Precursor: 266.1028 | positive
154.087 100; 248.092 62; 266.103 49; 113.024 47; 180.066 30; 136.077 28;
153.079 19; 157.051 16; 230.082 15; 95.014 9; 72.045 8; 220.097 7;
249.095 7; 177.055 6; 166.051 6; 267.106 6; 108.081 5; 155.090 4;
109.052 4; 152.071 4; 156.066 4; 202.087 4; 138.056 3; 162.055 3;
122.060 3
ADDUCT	[M+H]+
FORMULA	C13H15NO5
NEUTRAL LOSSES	H2O (water) to 248.092
SMILES	O=C(O)C1(C(=O)N2CCOC(c3ccco3)C2)CC1
INSTRUMENT	Bruker timsTOF Pro 2
COLLISION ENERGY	20 eV
CCS	155.0
